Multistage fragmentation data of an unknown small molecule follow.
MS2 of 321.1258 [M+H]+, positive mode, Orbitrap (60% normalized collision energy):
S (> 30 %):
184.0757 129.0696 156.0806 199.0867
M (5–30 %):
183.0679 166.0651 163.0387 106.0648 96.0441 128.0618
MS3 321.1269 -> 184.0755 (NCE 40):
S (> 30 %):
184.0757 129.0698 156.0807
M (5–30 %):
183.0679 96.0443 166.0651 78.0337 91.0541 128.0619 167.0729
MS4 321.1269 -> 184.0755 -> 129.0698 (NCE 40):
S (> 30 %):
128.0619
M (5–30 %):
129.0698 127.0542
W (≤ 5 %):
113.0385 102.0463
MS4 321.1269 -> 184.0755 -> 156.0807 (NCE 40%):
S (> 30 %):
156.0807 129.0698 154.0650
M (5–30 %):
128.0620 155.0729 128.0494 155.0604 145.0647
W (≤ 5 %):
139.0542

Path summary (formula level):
C16H21N2O3S+ -(C4H11NO2S)-> C12H10NO+ -(C2HNO)-> C10H9+
C16H21N2O3S+ -(C4H11NO2S)-> C12H10NO+ -(CO)-> C11H10N+
Formula: C16H20N2O3S
Smiles: CCCS(=O)(=O)N(C)Cc1cccnc1Oc1ccccc1
Name: N-METHYL-N-[(2-PHENOXYPYRIDIN-3-YL)METHYL]PROPANE-1-SULFONAMIDE
